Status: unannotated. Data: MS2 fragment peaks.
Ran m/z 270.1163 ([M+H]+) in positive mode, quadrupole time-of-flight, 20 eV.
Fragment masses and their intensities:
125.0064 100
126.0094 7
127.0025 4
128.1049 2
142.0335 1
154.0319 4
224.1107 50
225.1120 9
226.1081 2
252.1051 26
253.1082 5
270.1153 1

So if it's [M+H]+, the molecule itself is 270.1163 - 1.0073 = 269.1090 Da.
16 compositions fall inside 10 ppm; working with C13H19NO3S (+1.7 ppm; RDBE 5).
Top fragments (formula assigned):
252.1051 C13H18NO2S+, loss of water (H2O)
224.1107 C12H18NOS+, loss of formic acid (or H2O + CO) (CH2O2)
154.0319 C7H8NOS+, loss of C6H12O2
125.0064 C6H5OS+, loss of C7H15NO2
Parts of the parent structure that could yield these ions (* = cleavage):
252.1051 *C(=O)C(CC)(CC)CNC(=O)c1sccc1C
224.1107 *C(CC)(CC)CNC(=O)c1sccc1C
154.0319 *CNC(=O)c1sccc1C
125.0064 *C(=O)c1sccc1C
In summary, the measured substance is CCC(CC)(CNC(=O)c1sccc1C)C(=O)O, of composition C13H19NO3S.
